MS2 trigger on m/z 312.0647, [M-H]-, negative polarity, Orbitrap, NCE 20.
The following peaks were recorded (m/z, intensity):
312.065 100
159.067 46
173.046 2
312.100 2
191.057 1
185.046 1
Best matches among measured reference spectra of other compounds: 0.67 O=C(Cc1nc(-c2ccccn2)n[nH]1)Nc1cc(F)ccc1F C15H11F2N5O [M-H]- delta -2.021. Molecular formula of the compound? C15H12ClN5O. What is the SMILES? O=C(Cc1nc(-c2ccccn2)n[nH]1)Nc1ccc(Cl)cc1.
